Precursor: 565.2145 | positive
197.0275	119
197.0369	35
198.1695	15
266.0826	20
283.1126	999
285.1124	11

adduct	[2M+H]+
neutral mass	282.1038
formula	C13H18N2O3S
smiles	Cc1ccc(C(=O)N2CCC(N)C2)cc1S(C)(=O)=O
instrument	Bruker timsTOF Pro 2
collision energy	40 eV
ccs	222.4
